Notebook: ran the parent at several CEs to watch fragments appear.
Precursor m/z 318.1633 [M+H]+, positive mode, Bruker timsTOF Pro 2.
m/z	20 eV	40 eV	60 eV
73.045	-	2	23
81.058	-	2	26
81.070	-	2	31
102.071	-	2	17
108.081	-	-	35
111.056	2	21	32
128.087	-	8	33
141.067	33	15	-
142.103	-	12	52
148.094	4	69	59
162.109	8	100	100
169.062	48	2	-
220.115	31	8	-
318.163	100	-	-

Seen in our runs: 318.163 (C14H22F2N3O3+) tops the low-energy scan, 162.109 (C8H14F2N+) tops the high-energy scan.
List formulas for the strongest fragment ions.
220.115 C10H16F2NO2+; 169.062 C7H9N2O3+; 162.109 C8H14F2N+; 148.094 C7H12F2N+; 142.103 C8H13FN+; 128.087 C7H11FN+; 108.081 C7H10N+; 102.071 C5H9FN+
Formula:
C14H21F2N3O3
Top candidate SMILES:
CCc1noc(COCC(=O)N2CC(C)C(F)(F)C(C)C2)n1
Name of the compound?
1-(4,4-difluoro-3,5-dimethylpiperidin-1-yl)-2-[(3-ethyl-1,2,4-oxadiazol-5-yl)methoxy]ethan-1-one
